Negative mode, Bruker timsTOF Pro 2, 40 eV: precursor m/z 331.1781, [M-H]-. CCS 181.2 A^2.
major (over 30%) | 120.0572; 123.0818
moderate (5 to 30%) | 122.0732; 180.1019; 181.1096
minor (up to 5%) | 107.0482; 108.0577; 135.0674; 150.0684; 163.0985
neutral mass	332.1848
precursor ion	C17H23N4O3-
fragments	181.1096 C8H13N4O-, 180.1019 C10H14NO2-, 123.0818 C8H11O-, 122.0732 C6H8N3-, 120.0572 C6H6N3-, 108.0577 C5H6N3-
formula	C17H24N4O3
rdbe	8
groups	amide, furan
smiles	CCc1cc(C(=O)N(C)CC2OCCC2c2ncn[nH]2)oc1CC
name	4,5-diethyl-N-methyl-N-{[(2S,3S)-3-(1H-1,2,4-triazol-5-yl)oxolan-2-yl]methyl}furan-2-carboxamide
